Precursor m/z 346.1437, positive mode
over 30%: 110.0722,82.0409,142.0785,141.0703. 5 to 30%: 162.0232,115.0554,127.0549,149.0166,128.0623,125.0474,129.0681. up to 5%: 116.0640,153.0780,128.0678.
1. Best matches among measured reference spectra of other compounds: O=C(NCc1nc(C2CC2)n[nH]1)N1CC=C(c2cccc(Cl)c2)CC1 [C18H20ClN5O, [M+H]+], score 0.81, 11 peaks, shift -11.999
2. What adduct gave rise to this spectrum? [M+H]+
3. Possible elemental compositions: C15H19N7OS (-2.2 ppm), C17H20ClN5O (+2.3 ppm), C17H19F4NO2 (+3.6 ppm); 63 CHNOPSFCl formulas within 10 ppm
4. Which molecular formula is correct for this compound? C17H20ClN5O
5. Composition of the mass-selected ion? C17H21ClN5O+
6. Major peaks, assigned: 162.0232 C10H7Cl+, 142.0785 C11H10+, 141.0703 C11H9+, 110.0722 C5H8N3+, 82.0409 C3H4N3+
7. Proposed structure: CCn1ncnc1CNC(=O)N1CC=C(c2cccc(Cl)c2)CC1
8. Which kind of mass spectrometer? Bruker timsTOF Pro 2
9. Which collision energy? 60 eV
10. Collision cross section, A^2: 191.9
